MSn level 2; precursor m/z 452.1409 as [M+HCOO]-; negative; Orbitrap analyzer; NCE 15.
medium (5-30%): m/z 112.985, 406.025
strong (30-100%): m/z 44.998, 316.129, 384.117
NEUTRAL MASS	407.1427
CANDIDATE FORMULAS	C18H22FN5O3S (-0.1 ppm), C13H23ClFN9OS (+2.0 ppm), C13H22F5N5O2S (+3.1 ppm), C10H21ClF3N9O3 (+4.7 ppm); 68 CHNOPSFCl formulas within 5 ppm
FORMULA	C18H22FN5O3S
